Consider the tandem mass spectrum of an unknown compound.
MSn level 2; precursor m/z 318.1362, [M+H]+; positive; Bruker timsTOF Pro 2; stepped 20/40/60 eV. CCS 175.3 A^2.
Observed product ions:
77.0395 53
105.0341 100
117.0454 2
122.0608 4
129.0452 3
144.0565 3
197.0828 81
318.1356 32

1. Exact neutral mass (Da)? 317.1277
2. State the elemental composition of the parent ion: C18H16N5O+
3. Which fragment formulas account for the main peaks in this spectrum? 197.0828 C11H9N4+, 122.0608 C7H8NO+, 105.0341 C7H5O+, 77.0395 C6H5+
4. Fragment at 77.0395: C6H5+
5. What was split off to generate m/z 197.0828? C7H7NO
6. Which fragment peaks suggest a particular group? 105.0341 = benzoyl, 77.0395 = phenyl
7. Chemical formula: C18H15N5O
8. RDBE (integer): 14
9. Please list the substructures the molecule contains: amide, benzene ring, pyrimidine
10. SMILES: CC(NC(=O)c1ccccc1)c1nc2c3ccccc3ncn2n1
